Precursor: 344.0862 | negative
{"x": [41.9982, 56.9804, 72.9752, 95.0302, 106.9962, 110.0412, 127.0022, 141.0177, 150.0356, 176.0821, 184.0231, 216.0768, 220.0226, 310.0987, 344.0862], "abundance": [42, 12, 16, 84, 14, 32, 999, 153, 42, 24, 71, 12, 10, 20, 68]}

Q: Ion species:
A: [M-H]-
Q: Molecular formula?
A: C17H16FN3O2S
Q: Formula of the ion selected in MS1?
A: C17H15FN3O2S-
Q: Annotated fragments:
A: 141.0177 C7H6FS-, 127.0022 C6H4FS-, 95.0302 C6H4F-, 41.9982 CNO-
Q: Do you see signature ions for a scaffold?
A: 41.9982 = cyanate
Q: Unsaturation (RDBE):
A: 11
Q: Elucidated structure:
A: c1(CNC(=O)CSc2ccc(F)cc2)ccc(-c2ccnn2C)o1
Q: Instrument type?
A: Orbitrap ID-X, MSn scans merged into one pseudo-MS2
Q: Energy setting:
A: merged NCE 20/30/40/60
